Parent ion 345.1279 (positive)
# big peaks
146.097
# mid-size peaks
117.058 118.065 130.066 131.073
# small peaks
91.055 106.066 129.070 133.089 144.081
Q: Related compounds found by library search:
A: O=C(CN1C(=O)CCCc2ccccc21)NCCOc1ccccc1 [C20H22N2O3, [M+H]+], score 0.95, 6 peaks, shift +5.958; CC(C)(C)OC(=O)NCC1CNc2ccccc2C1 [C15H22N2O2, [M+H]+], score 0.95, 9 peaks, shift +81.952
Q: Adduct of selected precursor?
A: [M+H]+
Q: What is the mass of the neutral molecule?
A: 344.1195
Q: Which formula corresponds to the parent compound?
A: C18H20N2O3S
Q: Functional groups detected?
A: amide, sulfone, aniline nitrogen, benzene ring
Q: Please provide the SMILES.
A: c1ccc(NC(=O)CN2c3ccccc3CC2C)cc1S(C)(=O)=O
Q: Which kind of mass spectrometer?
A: Bruker timsTOF Pro 2
Q: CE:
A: 40 eV
Q: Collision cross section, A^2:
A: 182.9
